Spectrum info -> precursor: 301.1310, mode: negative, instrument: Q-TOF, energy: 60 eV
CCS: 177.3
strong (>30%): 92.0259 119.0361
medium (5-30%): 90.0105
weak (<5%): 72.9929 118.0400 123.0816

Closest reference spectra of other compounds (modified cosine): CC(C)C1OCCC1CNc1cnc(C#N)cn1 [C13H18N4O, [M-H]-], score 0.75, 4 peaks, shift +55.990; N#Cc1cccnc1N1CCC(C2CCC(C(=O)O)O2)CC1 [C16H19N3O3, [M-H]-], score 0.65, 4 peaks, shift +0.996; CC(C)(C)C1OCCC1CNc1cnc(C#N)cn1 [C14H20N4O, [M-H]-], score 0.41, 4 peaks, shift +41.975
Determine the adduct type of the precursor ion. [M-H]-
Candidate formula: C15H18N4O3
Detected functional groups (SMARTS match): carboxylic acid, nitrile, piperidine, pyrimidine
Propose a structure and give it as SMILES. O1C(C(=O)O)CCC1C1CCN(c2ncncc2C#N)CC1
Record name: (2R,5S)-5-[1-(5-cyanopyrimidin-4-yl)piperidin-4-yl]oxolane-2-carboxylic acid
